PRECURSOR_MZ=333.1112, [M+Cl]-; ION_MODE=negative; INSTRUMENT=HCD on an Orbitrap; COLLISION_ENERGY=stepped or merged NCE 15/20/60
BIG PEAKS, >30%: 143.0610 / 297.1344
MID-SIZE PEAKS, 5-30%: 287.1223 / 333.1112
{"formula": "C16H18N4O2", "precursor_ion": "C16H18ClN4O2-", "fragments": "297.1344 C16H17N4O2-, 143.0610 C9H7N2-", "groups": "amide; urea; benzene ring; pyridine; pyrrolidine", "smiles": "O=C(NCC(=O)N1CCCC1)Nc1ccc2cnccc2c1"}
